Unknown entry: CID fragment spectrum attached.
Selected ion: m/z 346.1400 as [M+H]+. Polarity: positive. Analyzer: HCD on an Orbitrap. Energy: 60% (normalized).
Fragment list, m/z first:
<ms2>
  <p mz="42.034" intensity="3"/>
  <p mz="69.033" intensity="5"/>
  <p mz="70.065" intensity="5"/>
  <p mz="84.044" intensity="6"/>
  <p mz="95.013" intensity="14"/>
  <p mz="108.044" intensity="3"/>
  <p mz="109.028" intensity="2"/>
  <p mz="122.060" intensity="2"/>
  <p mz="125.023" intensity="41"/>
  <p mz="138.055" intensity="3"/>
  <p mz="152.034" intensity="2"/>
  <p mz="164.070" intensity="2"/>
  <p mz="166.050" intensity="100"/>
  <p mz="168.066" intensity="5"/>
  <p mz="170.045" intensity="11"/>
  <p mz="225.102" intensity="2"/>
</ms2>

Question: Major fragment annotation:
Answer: 166.050 C8H8NO3+, 95.013 C5H3O2+, 84.044 C4H6NO+
Question: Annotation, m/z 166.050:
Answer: C8H8NO3+
Question: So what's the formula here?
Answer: C17H19N3O5
Question: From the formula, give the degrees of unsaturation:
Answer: 10
Question: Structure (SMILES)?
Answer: COc1cc(=O)n(C)cc1C(=O)N1CCN(C(=O)c2ccco2)CC1
Question: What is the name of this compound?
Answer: 5-(4-(furan-2-carbonyl)piperazine-1-carbonyl)-4-methoxy-1-methylpyridin-2(1H)-one
